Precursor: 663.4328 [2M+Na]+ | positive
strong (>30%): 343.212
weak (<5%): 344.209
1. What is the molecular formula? C17H28N4O2
2. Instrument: Bruker timsTOF Pro 2
3. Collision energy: stepped 20/40/60 eV
4. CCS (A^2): 250.7
